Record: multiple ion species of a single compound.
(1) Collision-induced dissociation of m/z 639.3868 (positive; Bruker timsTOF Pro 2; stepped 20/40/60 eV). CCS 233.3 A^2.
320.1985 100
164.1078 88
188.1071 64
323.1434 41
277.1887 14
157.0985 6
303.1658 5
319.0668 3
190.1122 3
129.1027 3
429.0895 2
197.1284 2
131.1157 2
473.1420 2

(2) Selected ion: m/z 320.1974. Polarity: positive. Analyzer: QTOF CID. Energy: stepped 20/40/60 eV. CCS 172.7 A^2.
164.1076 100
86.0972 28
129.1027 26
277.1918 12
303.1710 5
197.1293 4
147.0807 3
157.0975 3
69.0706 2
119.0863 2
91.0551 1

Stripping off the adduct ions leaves 319.1898 from 639.3868 as [2M+H]+, 319.1901 from 320.1974 as [M+H]+.
{"formula": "C17H25N3O3", "fragments": "from the [M+H]+ precursor, 303.1710 C17H23N2O3+, 277.1918 C16H25N2O2+, 164.1076 C10H14NO+, 129.1027 C6H13N2O+, 86.0972 C5H12N+", "smiles": "CCC(C)C(NC(N)=O)C(=O)N1Cc2ccccc2OCC1C"}
